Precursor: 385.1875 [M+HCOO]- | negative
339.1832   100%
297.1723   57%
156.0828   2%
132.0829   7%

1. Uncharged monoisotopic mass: 340.1899
2. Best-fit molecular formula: C19H24N4O2
3. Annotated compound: (3S)-2-acetyl-N-[2-methyl-3-(1H-pyrazol-1-yl)propyl]-1,2,3,4-tetrahydroisoquinoline-3-carboxamide
4. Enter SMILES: c12ccccc1CN(C(C)=O)C(C(=O)NCC(C)Cn1cccn1)C2
5. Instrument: Bruker timsTOF Pro 2
6. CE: 20/40/60 eV combined
7. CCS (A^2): 191.3
